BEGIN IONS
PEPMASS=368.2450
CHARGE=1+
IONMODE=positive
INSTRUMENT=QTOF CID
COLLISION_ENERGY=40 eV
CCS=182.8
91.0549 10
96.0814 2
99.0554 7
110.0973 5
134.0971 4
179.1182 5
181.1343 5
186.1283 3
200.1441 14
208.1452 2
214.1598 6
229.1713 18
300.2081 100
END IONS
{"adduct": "[M+H]+", "formula": "C21H29N5O", "smiles": "O=C(NCCn1ccnc1)N1CCC2(CCCN(Cc3ccccc3)C2)C1"}
